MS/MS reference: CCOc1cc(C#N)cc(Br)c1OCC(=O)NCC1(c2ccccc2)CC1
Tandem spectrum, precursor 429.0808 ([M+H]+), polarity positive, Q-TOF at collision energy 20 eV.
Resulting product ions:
<mz>131.0861 429.0817 148.1129 189.1158 160.1128 299.0034 253.9807 401.0855 105.0701</mz>
<relInt>100 95 88 55 33 29 18 14 11</relInt>
<ann>"C10H11+" "C21H22BrN2O3+" "C10H14N+" "C12H15NO+" "C11H14N+" "C11H12BrN2O3+" "C10H9BrNO2+" "C20H22BrN2O2+" "C8H9+"</ann>
Collision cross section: 195.9
